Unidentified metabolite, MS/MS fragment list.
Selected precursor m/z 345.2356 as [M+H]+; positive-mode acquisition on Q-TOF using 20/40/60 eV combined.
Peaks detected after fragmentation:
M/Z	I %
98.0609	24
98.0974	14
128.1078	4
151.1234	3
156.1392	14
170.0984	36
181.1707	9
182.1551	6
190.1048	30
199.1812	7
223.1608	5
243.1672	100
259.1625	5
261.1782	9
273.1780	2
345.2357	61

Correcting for [M+H]+, the parent compound comes out at 345.2356 - 1.0073 = 344.2283 Da.
Tolerance 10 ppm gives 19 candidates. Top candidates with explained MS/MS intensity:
C13H28N8O3 -0.3 ppm, 85%
C18H30F2N2O2 +2.3 ppm, 94%
C18H33FN2OS -4.2 ppm, 83%
C21H29FN2O +5.6 ppm, 62%
The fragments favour C18H30F2N2O2 (+2.3 ppm; RDBE 4).
Identify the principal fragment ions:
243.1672 C13H21F2N2+, loss of C5H10O2
190.1048 C9H14F2NO+, loss of C9H17NO
156.1392 C9H18NO+, loss of C9H13F2NO
98.0974 C6H12N+, loss of C12H19F2NO2
98.0609 C5H8NO+, loss of C13H23F2NO
Fragment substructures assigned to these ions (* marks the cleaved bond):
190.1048 *CCN(*)C(=O)C1CCC(F)(F)CC1
156.1392 *N(CC(*)(C)C)C(=O)C(C)(C)C
98.0609 *N(*)C(=O)C(C)(C)C
The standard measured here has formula C18H30F2N2O2 and structure CC(C)(C)C(=O)N1CCN(C(=O)C2CCC(F)(F)CC2)C(C)(C)C1.
